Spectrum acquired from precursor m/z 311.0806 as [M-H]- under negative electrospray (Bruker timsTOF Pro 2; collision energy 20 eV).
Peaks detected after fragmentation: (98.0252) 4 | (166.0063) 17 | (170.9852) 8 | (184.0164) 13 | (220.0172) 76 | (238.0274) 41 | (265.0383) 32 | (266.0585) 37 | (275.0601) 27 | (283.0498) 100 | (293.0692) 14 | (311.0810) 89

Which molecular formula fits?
C14H17ClN2O4
Annotated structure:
CCOc1cc(Cl)ccc1C(=O)N1CCC(O)(C(N)=O)C1
